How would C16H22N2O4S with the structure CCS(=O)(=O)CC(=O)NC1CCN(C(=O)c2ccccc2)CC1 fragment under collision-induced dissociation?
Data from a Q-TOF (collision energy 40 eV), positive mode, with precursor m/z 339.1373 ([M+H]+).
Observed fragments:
| m/z | rel. int. | ion |
|---|---|---|
| 77.039 | 286 | C6H5+ |
| 95.061 | 56 | C5H7N2+ |
| 105.034 | 999 | C7H5O+ |
| 154.044 | 151 |  |
| 182.039 | 31 |  |
